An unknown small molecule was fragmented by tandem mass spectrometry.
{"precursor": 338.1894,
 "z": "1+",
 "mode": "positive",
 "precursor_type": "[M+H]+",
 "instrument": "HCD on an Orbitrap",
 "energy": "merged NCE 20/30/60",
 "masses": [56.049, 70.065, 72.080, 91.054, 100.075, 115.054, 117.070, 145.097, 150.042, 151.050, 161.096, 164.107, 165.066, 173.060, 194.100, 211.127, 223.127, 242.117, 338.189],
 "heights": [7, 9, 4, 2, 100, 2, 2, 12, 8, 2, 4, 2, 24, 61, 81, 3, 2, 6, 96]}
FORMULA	C17H27N3O2S
GROUPS	amide, tertiary amine, morpholine, thiazole
SMILES	C1CCCC(c2csc(CCNC(=O)CN3CCOCC3)n2)C1
